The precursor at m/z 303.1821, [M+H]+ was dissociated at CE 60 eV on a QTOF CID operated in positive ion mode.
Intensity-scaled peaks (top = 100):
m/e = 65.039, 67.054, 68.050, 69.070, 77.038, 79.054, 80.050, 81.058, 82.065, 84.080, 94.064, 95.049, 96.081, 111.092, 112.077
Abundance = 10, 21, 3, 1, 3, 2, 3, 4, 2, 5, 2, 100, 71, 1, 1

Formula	C16H22N4O2
Smiles	CC(NC(=O)CN1CCCC1Cn1cccn1)c1ccco1
Name	N-[1-(furan-2-yl)ethyl]-2-{2-[(1H-pyrazol-1-yl)methyl]pyrrolidin-1-yl}acetamide
